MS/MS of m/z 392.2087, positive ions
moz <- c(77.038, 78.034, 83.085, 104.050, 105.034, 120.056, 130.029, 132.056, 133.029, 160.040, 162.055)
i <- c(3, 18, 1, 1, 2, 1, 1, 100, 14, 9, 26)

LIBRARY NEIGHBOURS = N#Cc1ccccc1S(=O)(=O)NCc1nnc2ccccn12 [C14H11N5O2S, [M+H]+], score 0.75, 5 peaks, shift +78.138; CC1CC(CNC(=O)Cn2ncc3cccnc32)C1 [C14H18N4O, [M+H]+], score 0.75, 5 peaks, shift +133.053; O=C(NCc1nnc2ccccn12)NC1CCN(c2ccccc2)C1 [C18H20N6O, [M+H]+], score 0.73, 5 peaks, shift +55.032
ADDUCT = [M+H]+
CANDIDATE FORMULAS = C19H34FNO2S2 (-0.2 ppm), C22H25N5O2 (+1.5 ppm), C18H30FNO7 (+2.0 ppm), C20H30N3O3P (-2.7 ppm), C14H29N7O4S (+3.2 ppm); 64 CHNOPSFCl formulas within 10 ppm
FORMULA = C22H25N5O2
FRAGMENTS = 162.055 C9H8NO2+, 160.040 C9H6NO2+, 133.029 C8H5O2+, 132.056 C7H6N3+, 78.034 C5H4N+, 77.038 C6H5+
DIAGNOSTIC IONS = 77.038 = phenyl
SMILES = CN(C(=O)c1ccccc1C(=O)NCc1nnc2ccccn12)C1CCCCC1
INSTRUMENT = Bruker timsTOF Pro 2
COLLISION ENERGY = 60 eV
CCS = 193.8
